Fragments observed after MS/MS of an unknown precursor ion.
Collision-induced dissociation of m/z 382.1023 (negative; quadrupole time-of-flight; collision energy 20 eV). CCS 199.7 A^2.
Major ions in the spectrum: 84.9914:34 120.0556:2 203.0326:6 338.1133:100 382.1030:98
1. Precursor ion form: [M-H]-
2. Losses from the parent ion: CO2 (carbon dioxide) to 338.1133
3. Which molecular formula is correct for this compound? C17H16F3N3O4
4. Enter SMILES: O=C(O)c1cnc(CN2CCOC(c3cccc(OC(F)(F)F)c3)C2)cn1
